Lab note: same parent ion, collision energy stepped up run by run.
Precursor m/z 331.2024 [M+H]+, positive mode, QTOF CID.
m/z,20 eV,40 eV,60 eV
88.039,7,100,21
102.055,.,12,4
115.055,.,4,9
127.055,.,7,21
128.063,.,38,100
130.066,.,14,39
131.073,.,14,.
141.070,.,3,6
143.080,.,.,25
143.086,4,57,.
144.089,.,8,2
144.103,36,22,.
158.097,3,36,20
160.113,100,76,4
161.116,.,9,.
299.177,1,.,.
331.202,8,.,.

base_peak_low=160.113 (C11H14N+); base_peak_high=128.063 (C10H8+)
Question: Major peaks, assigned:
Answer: 160.113 C11H14N+; 158.097 C11H12N+; 144.103 C7H14NO2+; 143.086 C11H11+; 131.073 C9H9N+; 130.066 C9H8N+; 128.063 C10H8+; 127.055 C10H7+
Question: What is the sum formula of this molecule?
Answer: C19H26N2O3
Question: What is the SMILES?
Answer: COC(=O)NC(CC(C)C)C(=O)N1Cc2ccccc2C2(CC2)C1
Question: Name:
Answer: methyl N-(1-{2',3'-dihydro-1'H-spiro[cyclopropane-1,4'-isoquinolin]-2'-yl}-4-methyl-1-oxopentan-2-yl)carbamate
